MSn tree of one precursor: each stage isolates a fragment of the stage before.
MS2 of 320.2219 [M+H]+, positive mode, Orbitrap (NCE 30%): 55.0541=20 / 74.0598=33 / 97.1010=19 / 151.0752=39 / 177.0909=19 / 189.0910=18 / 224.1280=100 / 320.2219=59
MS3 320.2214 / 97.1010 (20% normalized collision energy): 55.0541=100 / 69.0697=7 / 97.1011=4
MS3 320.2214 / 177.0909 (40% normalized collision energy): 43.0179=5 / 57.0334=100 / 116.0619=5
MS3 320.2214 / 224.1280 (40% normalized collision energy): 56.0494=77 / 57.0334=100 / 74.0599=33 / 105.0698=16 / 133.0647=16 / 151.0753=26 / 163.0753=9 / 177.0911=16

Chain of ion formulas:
C19H30NO3+, minus C12H17NO3 gives C7H13+
C19H30NO3+, minus C8H17NO gives C11H13O2+
C19H30NO3+, minus C7H12 gives C12H18NO3+
Q: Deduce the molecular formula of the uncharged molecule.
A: C19H29NO3
Q: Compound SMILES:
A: CCC(=O)c1ccc(OCC(O)CNC2CCCCCC2)cc1
